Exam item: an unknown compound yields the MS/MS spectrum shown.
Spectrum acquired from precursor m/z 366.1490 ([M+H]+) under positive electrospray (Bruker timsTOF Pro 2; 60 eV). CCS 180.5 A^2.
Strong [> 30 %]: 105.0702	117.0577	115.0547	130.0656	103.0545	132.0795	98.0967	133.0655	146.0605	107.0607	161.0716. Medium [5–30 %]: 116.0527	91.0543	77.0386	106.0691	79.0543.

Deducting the [M+H]+ adduct from the precursor gives 366.1490 - 1.0073 = 365.1417 Da.
Mass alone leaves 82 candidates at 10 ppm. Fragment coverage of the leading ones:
C12H18F3N7O3 -1.6 ppm, 94%
C17H23N3O4S +2.2 ppm, 100%
C13H22F2N5O3P -3.0 ppm, 94%
C15H20FN7OS -4.6 ppm, 92%
C17H23N3O4S accounts for m/z 116.0527 as C5H10NS+, something the runner-up C12H18F3N7O3 cannot do.
The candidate C17H23N3O4S wins on explained fragment intensity; error +2.2 ppm, RDBE 8.
My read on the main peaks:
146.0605 C9H8NO+, loss of C8H16N2O3S
133.0655 C9H9O+, loss of C8H15N3O3S
132.0795 C9H10N+, loss of C8H14N2O4S
130.0656 C9H8N+, loss of C8H16N2O4S
117.0577 C8H7N+, loss of C9H17N2O4S
115.0547 C9H7+, loss of C8H17N3O4S
105.0702 C8H9+, loss of C9H15N3O4S
103.0545 C8H7+, loss of C9H17N3O4S
98.0967 C6H12N+, loss of C11H12N2O4S
Solution: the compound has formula C17H23N3O4S and SMILES CC1CCN(S(=O)(=O)Nc2ccc(C3CC(=O)NC(=O)C3)cc2)CC1.
